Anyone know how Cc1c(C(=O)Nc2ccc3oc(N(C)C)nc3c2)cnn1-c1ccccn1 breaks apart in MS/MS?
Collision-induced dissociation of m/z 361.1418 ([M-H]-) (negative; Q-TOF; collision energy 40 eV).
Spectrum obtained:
93.0460(100) (C5H5N2-) | 117.0449(17) (C7H5N2-) | 146.0371(6) | 158.0721(45) (C9H8N3-) | 161.0574(49) | 176.0818(10) (C9H10N3O-) | 184.0536(29) (C10H6N3O-)
Collision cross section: 199.7
